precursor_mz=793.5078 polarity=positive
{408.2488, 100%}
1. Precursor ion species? [2M+Na]+
2. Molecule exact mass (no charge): 385.2590
3. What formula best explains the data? C20H31N7O
4. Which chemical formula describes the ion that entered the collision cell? C40H62N14NaO2+
5. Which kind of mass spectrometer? Bruker timsTOF Pro 2
6. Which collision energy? 60 eV
7. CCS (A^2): 279.5
